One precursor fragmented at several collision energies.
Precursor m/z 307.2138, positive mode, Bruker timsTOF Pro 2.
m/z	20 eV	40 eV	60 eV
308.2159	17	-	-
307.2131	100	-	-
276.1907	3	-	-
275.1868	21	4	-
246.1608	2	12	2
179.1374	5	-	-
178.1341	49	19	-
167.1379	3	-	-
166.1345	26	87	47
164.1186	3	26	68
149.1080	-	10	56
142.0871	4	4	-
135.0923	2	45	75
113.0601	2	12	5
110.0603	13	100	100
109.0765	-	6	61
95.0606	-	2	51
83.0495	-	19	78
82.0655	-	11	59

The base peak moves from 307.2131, C16H27N4O2+, at the lowest energy to 110.0603, C6H8NO+, at the highest.
ADDUCT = [M+H]+
FRAGMENTS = 275.1868 C15H23N4O+, 246.1608 C14H20N3O+, 178.1341 C10H16N3+, 166.1345 C9H16N3+, 164.1186 C9H14N3+, 149.1080 C9H13N2+, 135.0923 C8H11N2+, 113.0601 C6H9O2+
FORMULA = C16H26N4O2
SMILES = COCC1(C(=O)N2CCC(c3cc(C)n[nH]3)CC2)CCNC1
